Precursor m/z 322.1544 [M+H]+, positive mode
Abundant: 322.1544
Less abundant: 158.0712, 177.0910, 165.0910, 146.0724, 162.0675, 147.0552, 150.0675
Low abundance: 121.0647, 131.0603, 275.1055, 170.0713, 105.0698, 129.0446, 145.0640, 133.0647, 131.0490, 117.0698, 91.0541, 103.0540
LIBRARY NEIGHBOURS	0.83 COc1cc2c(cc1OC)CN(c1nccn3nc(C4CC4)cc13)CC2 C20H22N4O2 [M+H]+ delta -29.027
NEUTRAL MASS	321.1477
CANDIDATE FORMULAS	C9H17F2N9O2 (-0.6 ppm), C11H20F5N3O2 (-1.4 ppm), C19H19N3O2 (-1.9 ppm), C10H21FN7O2P (-2.2 ppm), C13H24ClN3O4 (+4.9 ppm); 18 CHNOPSFCl formulas within 5 ppm
FORMULA	C19H19N3O2
FRAGMENTS	177.0910 C11H13O2+, 165.0910 C10H13O2+, 162.0675 C10H10O2+, 158.0712 C9H8N3+, 150.0675 C9H10O2+, 146.0724 C10H10O+, 131.0603 C8H7N2+, 121.0647 C8H9O+
GROUPS	methoxy, benzene ring
SMILES	COc1cc2c(cc1OC)CN(c1cnc3ccccc3n1)CC2
INSTRUMENT	Orbitrap ID-X
COLLISION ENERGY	stepped or merged NCE 20/45/60
